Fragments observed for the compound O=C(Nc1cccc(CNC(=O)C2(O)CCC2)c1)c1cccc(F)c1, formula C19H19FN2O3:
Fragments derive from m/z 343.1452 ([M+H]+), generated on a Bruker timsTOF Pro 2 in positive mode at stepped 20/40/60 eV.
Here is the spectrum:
77.039 (25), 95.030 (82), 104.050 (27), 123.024 (208), 132.045 (382), 165.071 (30), 183.061 (38), 210.071 (65), 227.074 (30), 228.082 (999), 245.109 (92), 325.135 (115), 343.146 (25)
CCS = 189.4
